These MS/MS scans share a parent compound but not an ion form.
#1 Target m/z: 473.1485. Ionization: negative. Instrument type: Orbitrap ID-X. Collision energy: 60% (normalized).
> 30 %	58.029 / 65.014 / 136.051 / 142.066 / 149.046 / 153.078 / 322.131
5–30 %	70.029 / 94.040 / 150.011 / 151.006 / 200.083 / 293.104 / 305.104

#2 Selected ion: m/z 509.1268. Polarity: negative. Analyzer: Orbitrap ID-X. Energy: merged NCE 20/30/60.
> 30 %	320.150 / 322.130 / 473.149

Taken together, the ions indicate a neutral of 474.1558 from 473.1485 as [M-H]-, 474.1574 from 509.1268 as [M+Cl]-.
1. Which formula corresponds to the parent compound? C25H23ClN6O2
2. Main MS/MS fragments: from the [M+Cl]- precursor, 473.149 C25H22ClN6O2-; 322.130 C17H16N5O2-
3. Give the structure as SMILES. O=C(CCCc1nnc2c(=O)n(-c3ccc(Cl)cc3)ccn12)NCCc1c[nH]c2ccccc12
4. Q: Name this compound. 4-[7-(4-CHLOROPHENYL)-8-OXO-7H,8H-[1,2,4]TRIAZOLO[4,3-A]PYRAZIN-3-YL]-N-[2-(1H-INDOL-3-YL)ETHYL]BUTANAMIDE
